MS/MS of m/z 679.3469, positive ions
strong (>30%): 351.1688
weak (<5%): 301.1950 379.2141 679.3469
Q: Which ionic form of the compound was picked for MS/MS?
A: [2M+Na]+
Q: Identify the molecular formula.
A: C19H24N2O3
Q: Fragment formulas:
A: 351.1688 C19H24N2NaO3+
Q: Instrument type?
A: Bruker timsTOF Pro 2
Q: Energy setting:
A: 20/40/60 eV combined
Q: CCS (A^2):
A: 253.7
